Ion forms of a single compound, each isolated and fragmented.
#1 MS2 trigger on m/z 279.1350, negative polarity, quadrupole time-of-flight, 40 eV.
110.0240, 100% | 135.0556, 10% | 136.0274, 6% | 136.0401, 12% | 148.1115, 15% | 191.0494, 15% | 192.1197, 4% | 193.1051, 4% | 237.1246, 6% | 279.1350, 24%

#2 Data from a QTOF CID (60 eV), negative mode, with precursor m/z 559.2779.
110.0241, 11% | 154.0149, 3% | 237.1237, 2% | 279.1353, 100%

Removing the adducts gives 280.1423 from 279.1350 as [M-H]-; 280.1426 from 559.2779 as [2M-H]-.
Which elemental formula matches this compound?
C14H20N2O4
Identify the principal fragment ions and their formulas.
from the [M-H]- precursor, 237.1246 C12H17N2O3-, 136.0274 C6H4N2O2-, 135.0556 C7H7N2O-, 110.0240 C5H4NO2-
Resolved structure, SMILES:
CC(C)CC1COCCN1C(=O)c1cc(O)cc(O)n1
Can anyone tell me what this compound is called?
6-[3-(2-methylpropyl)morpholine-4-carbonyl]pyridine-2,4-diol
